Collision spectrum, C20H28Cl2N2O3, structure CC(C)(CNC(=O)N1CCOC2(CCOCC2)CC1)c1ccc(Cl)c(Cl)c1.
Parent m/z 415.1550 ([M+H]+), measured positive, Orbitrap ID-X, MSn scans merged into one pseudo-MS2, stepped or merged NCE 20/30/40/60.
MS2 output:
415.155 4 C20H29Cl2N2O3+
317.082 3 C14H19Cl2N2O2+
305.082 9 C13H19Cl2N2O2+
172.133 25 C9H18NO2+
81.070 5 C6H9+
74.060 100 C3H8NO+
62.060 12
56.049 29 C3H6N+
45.033 3 C2H5O+
44.049 3 C2H6N+
